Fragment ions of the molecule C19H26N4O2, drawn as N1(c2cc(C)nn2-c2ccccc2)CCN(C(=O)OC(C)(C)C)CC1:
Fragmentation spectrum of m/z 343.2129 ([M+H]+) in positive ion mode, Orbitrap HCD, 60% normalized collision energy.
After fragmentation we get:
+++ [over 30%]: 243.1604 [C14H19N4+]
++ [5 to 30%]: 56.0492 [C3H6N+] 68.0492 [C4H6N+] 70.0648 [C4H8N+] 83.0601 [C4H7N2+] 91.0538 111.0914 [C6H11N2+] 118.0649 130.0649 132.0805 133.0758 [C8H9N2+] 157.0757 [C10H9N2+] 159.0914 [C10H11N2+] 180.0992 200.1180 [C12H14N3+] 202.1337 [C12H16N3+]
+ [up to 5%]: 44.0493 [C2H6N+] 82.0648 [C5H8N+] 85.0757 [C4H9N2+] 94.0648 [C6H8N+]
